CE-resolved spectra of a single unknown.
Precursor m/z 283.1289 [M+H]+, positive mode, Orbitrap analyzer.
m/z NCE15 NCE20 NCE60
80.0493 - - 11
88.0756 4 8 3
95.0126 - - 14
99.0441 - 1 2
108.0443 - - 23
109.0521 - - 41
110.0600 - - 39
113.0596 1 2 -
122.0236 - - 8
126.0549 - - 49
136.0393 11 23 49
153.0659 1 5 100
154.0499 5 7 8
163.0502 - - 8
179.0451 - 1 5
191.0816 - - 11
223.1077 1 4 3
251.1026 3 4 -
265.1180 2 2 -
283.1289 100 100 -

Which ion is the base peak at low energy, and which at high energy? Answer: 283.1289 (C13H19N2O5+) and 153.0659 (C7H9N2O2+), respectively.
Question: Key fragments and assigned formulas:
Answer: 191.0816 C10H11N2O2+; 153.0659 C7H9N2O2+; 136.0393 C7H6NO2+; 126.0549 C6H8NO2+; 110.0600 C6H8NO+; 109.0521 C6H7NO+; 108.0443 C6H6NO+; 95.0126 C5H3O2+
Question: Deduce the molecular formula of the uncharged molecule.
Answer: C13H18N2O5
Question: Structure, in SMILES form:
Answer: COCC(C)(CC(=O)O)NC(=O)c1ccc(=O)n(C)c1
